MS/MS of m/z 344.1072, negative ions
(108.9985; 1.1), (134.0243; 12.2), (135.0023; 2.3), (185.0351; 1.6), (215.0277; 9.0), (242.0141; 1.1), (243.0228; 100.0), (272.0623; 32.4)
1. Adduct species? [M-H]-
2. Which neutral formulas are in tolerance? C17H19N3O3S (-0.7 ppm), C13H23F3NO2PS (+1.6 ppm), C12H20ClN7OS (+1.8 ppm), C14H20FN3O4S (-4.0 ppm), C11H24ClN3O5S (+5.7 ppm); 72 CHNOPSFCl formulas within 10 ppm
3. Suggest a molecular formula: C17H19N3O3S
4. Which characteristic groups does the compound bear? amide; thioether; benzene ring; pyridine
5. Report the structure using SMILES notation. CCSc1ccc(C(=O)Nc2ccc(OCC(=O)NC)cc2)cn1
6. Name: 6-(ethylsulfanyl)-N-{4-[(methylcarbamoyl)methoxy]phenyl}pyridine-3-carboxamide
7. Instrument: Bruker timsTOF Pro 2
8. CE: 40 eV
9. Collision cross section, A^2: 207.2
